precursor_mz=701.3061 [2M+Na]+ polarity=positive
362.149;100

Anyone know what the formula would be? C19H21N3O3
Instrument: Bruker timsTOF Pro 2
Which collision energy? stepped 20/40/60 eV
CCS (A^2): 261.6
